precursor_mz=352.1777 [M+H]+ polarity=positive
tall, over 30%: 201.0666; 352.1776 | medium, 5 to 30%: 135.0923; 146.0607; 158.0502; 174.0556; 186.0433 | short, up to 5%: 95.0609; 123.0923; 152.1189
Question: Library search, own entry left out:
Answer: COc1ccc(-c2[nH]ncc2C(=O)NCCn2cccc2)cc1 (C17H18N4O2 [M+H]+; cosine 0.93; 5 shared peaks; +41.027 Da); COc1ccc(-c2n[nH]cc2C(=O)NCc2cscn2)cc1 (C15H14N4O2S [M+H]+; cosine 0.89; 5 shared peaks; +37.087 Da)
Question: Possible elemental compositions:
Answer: C19H21N5O2 (+2.6 ppm), C11H25F4N5OS (-3.3 ppm), C16H22F5N3 (-8.4 ppm); 38 CHNOPSFCl formulas within 10 ppm
Question: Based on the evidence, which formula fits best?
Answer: C19H21N5O2
Question: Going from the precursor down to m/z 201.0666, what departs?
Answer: C8H13N3
Question: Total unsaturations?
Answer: 12
Question: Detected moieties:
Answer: amide, methoxy, benzene ring, pyrrolidine, pyrazole
Question: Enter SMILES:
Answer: COc1ccc(-c2n[nH]cc2C(=O)N2CCC(c3cnn(C)c3)C2)cc1
Question: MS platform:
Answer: Bruker timsTOF Pro 2
Question: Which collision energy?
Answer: stepped 20/40/60 eV
Question: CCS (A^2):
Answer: 188.2
